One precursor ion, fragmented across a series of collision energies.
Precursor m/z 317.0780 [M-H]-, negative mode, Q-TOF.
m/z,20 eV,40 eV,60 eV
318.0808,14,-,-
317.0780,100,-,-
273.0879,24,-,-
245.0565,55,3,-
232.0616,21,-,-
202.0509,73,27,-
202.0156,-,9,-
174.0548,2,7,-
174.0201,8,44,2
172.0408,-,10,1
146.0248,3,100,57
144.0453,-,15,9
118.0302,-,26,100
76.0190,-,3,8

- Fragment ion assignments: 273.0879 C14H13N2O4-; 245.0565 C12H9N2O4-; 232.0616 C12H10NO4-; 202.0509 C11H8NO3-; 174.0201 C9H4NO3-; 172.0408 C10H6NO2-; 146.0248 C8H4NO2-; 144.0453 C9H6NO-
- Formula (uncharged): C15H14N2O6
- Putative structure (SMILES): CC(NC(=O)c1ncoc1-c1ccc2c(c1)OCCO2)C(=O)O
